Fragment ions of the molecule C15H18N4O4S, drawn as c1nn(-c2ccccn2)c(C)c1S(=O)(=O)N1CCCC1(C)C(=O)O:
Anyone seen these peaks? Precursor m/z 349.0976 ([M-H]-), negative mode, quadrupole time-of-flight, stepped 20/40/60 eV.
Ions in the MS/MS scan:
117.0461 448
158.0725 968 C9H8N3-
222.0339 999 C9H8N3O2S-
237.0445 41 C9H9N4O2S-
349.0987 291 C15H17N4O4S-
Collision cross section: 178.3
